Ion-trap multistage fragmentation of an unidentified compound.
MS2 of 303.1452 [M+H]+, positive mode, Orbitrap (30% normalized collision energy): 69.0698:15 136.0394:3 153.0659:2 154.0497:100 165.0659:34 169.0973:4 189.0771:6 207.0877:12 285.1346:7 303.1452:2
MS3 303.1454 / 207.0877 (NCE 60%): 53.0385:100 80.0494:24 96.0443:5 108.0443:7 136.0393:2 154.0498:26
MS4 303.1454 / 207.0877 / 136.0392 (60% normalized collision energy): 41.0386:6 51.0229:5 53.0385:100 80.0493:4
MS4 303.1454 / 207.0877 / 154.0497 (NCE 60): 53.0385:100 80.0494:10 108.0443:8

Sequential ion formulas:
C15H19N4O3+, minus C6H8O gives C9H11N4O2+, minus C2H5N3 gives C7H6NO2+
Formula	C15H18N4O3
Smiles	o1nc(CNC(=O)c2coc(C3CC3)n2)nc1C1CCCC1
